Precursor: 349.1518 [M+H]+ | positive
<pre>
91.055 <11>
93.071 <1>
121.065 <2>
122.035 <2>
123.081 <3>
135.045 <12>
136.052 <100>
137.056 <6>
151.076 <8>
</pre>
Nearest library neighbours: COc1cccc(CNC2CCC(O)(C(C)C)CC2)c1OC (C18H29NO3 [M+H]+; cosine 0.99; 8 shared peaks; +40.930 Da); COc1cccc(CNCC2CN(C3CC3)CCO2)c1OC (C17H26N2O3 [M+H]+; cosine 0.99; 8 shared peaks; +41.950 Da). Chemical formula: C16H20N4O5. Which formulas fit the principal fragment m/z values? 151.076 C9H11O2+, 136.052 C6H6N3O+, 135.045 C8H7O2+, 91.055 C7H7+. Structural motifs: ester, methoxy, urea, benzene ring, pyrazole. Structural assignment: COC(=O)Cn1ccc(NC(=O)NCc2cccc(OC)c2OC)n1. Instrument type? Bruker timsTOF Pro 2. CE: 40 eV. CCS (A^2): 183.1.
